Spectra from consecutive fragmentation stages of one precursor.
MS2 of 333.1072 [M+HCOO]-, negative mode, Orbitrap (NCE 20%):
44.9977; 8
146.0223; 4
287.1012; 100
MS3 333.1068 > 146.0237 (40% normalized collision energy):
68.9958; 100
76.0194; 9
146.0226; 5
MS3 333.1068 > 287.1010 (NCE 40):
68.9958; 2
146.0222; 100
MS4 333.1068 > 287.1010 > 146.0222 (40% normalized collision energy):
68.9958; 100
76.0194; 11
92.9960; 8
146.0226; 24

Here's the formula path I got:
C14H16F3N2O4- -(CH2O2)-> C13H14F3N2O2- -(C7H11NO2)-> C6H3F3N-
{"formula": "C13H15F3N2O2", "smiles": "FC(F)(F)c1ccc(C(=O)NCC2CCCOC2)cn1"}
